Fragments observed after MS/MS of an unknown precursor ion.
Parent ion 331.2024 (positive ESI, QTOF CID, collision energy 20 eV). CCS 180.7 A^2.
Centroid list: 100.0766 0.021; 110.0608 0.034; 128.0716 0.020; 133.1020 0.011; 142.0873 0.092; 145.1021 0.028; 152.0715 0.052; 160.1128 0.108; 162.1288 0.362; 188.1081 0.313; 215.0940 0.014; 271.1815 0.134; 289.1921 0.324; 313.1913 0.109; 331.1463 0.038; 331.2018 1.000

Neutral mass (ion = [M+H]+): 331.2024 - 1.0073 = 330.1951 Da.
Even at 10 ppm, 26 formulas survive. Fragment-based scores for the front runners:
C10H28FN6O3P +2.0 ppm, 86%
C19H26N2O3 +2.4 ppm, 99%
C9H24F2N8O3 +3.6 ppm, 87%
C13H27N6O2P +5.5 ppm, 80%
Scoring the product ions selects C19H26N2O3 (mass error +2.4 ppm, RDBE 8).
Here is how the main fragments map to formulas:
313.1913 C19H25N2O2+, loss of water (H2O)
289.1921 C17H25N2O2+, loss of ketene (C2H2O)
271.1815 C17H23N2O+, loss of C2H4O2
188.1081 C12H14NO+, loss of C7H13NO2
162.1288 C11H16N+, loss of C8H11NO3
160.1128 C11H14N+, loss of C8H13NO3
152.0715 C8H10NO2+, loss of C11H17NO
142.0873 C7H12NO2+, loss of C12H15NO
110.0608 C6H8NO+, loss of C13H19NO2
Compound: CC(=O)N1CCCC(O)(C(=O)N2CCc3c(C)cc(C)cc3C2)C1; Formula: C19H26N2O3
